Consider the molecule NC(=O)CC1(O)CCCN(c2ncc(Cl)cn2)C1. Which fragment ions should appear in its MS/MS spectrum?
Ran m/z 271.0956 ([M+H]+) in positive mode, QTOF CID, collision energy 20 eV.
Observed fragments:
**> 30 %** 208.0640,253.0856
**5–30 %** 142.0175,236.0593,271.0967
Ion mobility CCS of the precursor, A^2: 153.6
